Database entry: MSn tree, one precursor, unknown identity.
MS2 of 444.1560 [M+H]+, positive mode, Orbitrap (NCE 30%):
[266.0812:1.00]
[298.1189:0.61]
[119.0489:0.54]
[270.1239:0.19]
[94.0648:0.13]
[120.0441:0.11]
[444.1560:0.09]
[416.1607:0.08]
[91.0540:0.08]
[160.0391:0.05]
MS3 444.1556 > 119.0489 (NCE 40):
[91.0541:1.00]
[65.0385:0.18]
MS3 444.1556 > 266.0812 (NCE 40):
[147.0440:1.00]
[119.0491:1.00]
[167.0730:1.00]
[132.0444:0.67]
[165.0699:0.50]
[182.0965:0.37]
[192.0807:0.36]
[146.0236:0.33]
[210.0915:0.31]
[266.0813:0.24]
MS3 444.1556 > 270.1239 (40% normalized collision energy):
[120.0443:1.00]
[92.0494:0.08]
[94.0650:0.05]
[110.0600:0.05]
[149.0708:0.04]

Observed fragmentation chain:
C25H22N3O5+ -(C17H15N3O4)-> C8H7O+
C25H22N3O5+ -(C9H10N2O2)-> C16H12NO3+
C25H22N3O5+ -(C10H6O3)-> C15H16N3O2+
From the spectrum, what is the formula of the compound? C25H21N3O5
Q: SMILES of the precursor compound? CC1Oc2ccc(NC(=O)c3cccc(NC(=O)C4Cc5ccccc5O4)c3)cc2NC1=O
